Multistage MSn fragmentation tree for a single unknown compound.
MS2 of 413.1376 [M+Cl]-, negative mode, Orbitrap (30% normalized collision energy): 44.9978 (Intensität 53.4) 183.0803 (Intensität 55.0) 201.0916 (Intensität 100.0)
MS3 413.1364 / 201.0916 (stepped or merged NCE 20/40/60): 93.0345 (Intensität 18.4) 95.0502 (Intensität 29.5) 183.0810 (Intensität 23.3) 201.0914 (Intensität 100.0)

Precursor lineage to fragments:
C20H26ClO7-, minus C7H13ClO5 gives C13H13O2-
Q: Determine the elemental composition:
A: C20H26O7
Q: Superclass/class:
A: Lipids and lipid-like molecules > Prenol lipids > Terpene lactones
Q: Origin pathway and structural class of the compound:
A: Terpenoids; Sesquiterpenoids
Q: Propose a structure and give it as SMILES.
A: C=C1C(=O)OC2C=C(CO)CCC=C(C=O)C(O)C(OC(=O)C(C)CC)C12
Q: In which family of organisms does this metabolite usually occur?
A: Asteraceae
